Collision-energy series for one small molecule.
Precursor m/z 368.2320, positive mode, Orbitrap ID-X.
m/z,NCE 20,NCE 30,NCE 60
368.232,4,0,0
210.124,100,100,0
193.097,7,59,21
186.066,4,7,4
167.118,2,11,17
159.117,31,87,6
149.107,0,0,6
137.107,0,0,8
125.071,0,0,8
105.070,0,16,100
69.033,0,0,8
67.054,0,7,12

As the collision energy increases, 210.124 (C10H16N3O2+) gives way to 105.070 (C8H9+) as the dominant ion.
Q: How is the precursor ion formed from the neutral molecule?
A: [M+H]+
Q: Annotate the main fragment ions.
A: 210.124 C10H16N3O2+, 193.097 C10H13N2O2+, 167.118 C9H15N2O+, 159.117 C12H15+, 105.070 C8H9+, 67.054 C5H7+
Q: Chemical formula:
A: C22H29N3O2
Q: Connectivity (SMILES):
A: CCn1ccnc1C1OCCC1C(=O)NC1(c2cccc(C)c2)CCCC1
